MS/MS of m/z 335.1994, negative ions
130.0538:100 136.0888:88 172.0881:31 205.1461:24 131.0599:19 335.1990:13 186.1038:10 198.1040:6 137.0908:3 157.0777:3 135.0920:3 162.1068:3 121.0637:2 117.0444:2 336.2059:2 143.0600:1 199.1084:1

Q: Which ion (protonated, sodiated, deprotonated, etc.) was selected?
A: [M-H]-
Q: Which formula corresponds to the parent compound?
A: C19H24N6
Q: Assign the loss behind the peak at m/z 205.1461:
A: C8H6N2
Q: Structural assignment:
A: CC(C)c1cc(N2CCN(Cc3nc4ccccc4[nH]3)CC2)ncn1
Q: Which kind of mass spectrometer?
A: Bruker timsTOF Pro 2
Q: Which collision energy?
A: 40 eV
Q: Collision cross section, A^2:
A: 193.9
